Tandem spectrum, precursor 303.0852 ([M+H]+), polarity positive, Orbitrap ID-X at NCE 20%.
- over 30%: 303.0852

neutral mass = 302.0779
candidate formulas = C15H9F3N4 (0.0 ppm), C10H7FN10O (-3.0 ppm), C8H16ClFN4O5 (-4.6 ppm); 28 CHNOPSFCl formulas within 5 ppm
formula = C15H9F3N4
rdbe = 12
